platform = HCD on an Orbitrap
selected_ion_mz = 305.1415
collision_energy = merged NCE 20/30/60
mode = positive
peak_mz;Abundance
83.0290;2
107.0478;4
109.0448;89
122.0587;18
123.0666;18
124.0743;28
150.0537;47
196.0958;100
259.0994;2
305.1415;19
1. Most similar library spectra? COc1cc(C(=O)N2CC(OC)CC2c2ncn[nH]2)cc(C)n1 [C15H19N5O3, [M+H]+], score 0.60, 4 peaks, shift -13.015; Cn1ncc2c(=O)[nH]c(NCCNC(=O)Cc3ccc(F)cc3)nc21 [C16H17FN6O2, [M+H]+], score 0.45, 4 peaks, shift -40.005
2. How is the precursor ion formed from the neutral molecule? [M+H]+
3. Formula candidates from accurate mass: C17H21ClN2O (-0.1 ppm), C16H21N2O2P (+0.5 ppm), C15H17FN4O2 (+2.2 ppm), C14H22ClFN2O2 (-3.8 ppm); 14 CHNOPSFCl formulas within 5 ppm
4. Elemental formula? C15H17FN4O2
5. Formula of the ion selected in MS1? C15H18FN4O2+
6. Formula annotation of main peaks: 196.0958 C8H12N4O2+, 150.0537 C6H6N4O+, 124.0743 C5H8N4+, 123.0666 C5H7N4+, 109.0448 C7H6F+
7. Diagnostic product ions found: 109.0448 = fluorobenzyl
8. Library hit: Flupirtine
9. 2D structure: c1(NC(=O)OCC)ccc(NCc2ccc(F)cc2)nc1N
